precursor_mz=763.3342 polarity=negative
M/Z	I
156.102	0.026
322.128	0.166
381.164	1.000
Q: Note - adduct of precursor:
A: [2M-H]-
Q: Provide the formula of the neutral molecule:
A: C19H24F2N2O4
Q: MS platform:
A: Bruker timsTOF Pro 2
Q: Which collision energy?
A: 40 eV
Q: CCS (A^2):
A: 263.1
